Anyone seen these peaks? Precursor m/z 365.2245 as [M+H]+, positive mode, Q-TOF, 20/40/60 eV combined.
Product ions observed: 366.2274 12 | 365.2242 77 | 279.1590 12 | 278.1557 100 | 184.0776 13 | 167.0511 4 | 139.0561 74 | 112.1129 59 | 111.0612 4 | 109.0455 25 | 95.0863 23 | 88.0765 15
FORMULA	C20H29FN2O3
SMILES	COc1ccc(F)cc1CC(=O)NC(C)C1(N2CCOCC2)CCCC1
